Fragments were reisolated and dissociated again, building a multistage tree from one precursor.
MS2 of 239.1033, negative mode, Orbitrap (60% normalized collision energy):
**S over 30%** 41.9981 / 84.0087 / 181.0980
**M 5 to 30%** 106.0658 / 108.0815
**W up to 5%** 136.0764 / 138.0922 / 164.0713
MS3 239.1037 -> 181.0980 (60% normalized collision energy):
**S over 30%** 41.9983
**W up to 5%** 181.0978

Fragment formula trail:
C11H15N2O4- -(C2H2O2)-> C9H13N2O2-
Fragmented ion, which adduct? [M-H]-. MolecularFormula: C11H16N2O4. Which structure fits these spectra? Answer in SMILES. C1CCC2(CC1)C(=O)N(CC(=O)O)C(=O)N2C.
